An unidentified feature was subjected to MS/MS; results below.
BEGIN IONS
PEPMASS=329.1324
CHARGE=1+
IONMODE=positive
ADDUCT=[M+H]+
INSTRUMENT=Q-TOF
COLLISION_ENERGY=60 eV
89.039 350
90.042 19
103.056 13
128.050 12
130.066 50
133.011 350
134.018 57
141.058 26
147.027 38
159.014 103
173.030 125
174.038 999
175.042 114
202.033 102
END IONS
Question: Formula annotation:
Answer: C18H20N2O2S
Question: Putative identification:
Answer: rac-4-(2-methyl-1,3-thiazol-4-yl)-N-[(1R,2R)-2-(oxolan-2-yl)cyclopropyl]benzamide
Question: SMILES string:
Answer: Cc1nc(-c2ccc(C(=O)NC3CC3C3CCCO3)cc2)cs1
